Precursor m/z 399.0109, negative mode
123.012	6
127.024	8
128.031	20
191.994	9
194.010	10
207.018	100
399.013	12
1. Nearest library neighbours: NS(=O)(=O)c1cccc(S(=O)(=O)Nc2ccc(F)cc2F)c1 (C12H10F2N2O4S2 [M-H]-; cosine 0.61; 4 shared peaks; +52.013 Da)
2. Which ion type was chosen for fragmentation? [M-H]-
3. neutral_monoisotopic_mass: 400.0185
4. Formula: C16H14F2N2O2S3
5. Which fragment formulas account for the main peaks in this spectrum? 207.018 C10H9NS2-; 194.010 C9H8NS2-; 191.994 C9H6NS2-; 128.031 C6H4F2N-
6. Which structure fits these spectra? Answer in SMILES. CCc1nc(-c2cc(S(=O)(=O)Nc3ccc(F)cc3F)c(C)s2)cs1
7. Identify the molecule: N-(2,4-difluorophenyl)-5-(2-ethyl-1,3-thiazol-4-yl)-2-methylthiophene-3-sulfonamide
8. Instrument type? Orbitrap ID-X
9. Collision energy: NCE 45
